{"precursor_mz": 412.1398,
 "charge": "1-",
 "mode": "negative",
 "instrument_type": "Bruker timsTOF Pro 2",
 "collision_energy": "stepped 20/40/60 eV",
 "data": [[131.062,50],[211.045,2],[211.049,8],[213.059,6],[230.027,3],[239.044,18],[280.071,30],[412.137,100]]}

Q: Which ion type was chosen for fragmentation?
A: [M-H]-
Q: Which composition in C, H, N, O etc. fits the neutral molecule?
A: C21H18F3N5O
Q: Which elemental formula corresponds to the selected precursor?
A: C21H17F3N5O-
Q: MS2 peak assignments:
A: 280.071 C13H9F3N3O-, 211.049 C10H6F3N2-
Q: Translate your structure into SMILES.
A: Cc1nn(-c2ccc(C(F)(F)F)cn2)c(C)c1CC(=O)Nc1cccc2[nH]ccc12
